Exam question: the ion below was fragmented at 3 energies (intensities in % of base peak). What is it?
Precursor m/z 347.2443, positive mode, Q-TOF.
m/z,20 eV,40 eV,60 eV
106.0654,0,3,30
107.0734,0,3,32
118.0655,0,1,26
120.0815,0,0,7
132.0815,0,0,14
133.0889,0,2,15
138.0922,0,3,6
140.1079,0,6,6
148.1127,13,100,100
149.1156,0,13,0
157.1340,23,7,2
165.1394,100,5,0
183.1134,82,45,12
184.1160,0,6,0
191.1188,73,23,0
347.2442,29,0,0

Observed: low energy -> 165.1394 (C10H17N2+) base peak; high energy -> 148.1127 (C10H14N+) base peak.
ADDUCT	[M+H]+
FRAGMENTS	191.1188 C11H15N2O+, 183.1134 C9H15N2O2+, 165.1394 C10H17N2+, 157.1340 C8H17N2O+, 148.1127 C10H14N+, 133.0889 C9H11N+, 132.0815 C9H10N+, 107.0734 C7H9N+
FORMULA	C19H30N4O2
SMILES	Cc1cccnc1C(NC(=O)NCC1CN2CCCC2CO1)C(C)C
